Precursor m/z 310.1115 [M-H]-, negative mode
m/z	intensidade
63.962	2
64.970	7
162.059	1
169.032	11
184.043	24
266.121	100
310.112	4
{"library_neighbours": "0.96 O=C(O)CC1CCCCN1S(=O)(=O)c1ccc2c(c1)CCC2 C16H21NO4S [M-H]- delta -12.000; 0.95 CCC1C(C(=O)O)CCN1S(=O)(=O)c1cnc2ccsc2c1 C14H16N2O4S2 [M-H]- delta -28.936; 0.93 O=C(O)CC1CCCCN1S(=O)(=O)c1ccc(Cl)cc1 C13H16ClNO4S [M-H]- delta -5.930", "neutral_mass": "311.1191", "candidate_formulas": "C13H23F2NOS2 (-0.4 ppm), C15H21NO4S (-1.1 ppm), C14H19FN3O2P (-3.6 ppm), C12H22FNO5S (-4.8 ppm), C8H18F5N5S (-4.9 ppm); 17 CHNOPSFCl formulas within 5 ppm", "formula": "C15H21NO4S", "fragments": "266.121 C14H20NO2S-; 184.043 C8H10NO2S-; 169.032 C8H9O2S-", "smiles": "Cc1ccc(C)c(S(=O)(=O)N2CCCC2CCC(=O)O)c1", "instrument": "Orbitrap ID-X", "collision_energy": "NCE 30"}
